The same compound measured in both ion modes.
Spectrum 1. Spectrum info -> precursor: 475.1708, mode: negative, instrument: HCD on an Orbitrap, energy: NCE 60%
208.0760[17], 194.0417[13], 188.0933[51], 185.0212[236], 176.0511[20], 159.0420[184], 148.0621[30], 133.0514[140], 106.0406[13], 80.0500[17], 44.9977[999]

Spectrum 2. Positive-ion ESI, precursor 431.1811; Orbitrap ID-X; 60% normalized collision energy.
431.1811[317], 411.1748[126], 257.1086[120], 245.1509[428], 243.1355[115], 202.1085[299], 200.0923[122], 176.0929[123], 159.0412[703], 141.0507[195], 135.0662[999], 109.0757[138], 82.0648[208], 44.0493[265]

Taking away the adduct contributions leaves 430.1726 from 475.1708 as [M+HCOO]-, 430.1738 from 431.1811 as [M+H]+.
- Composition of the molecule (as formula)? C21H21F3N6O
- Determine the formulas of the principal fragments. from the [M+H]+ precursor, 245.1509 C12H17N6+, 202.1085 C10H12N5+, 135.0662 C6H7N4+, 82.0648 C5H8N+, 44.0493 C2H6N+
- Annotation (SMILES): FC(F)(F)c1cccc(CC(=O)N2CC3CN(c4ccc5nnc(C)n5n4)CC3C2)c1
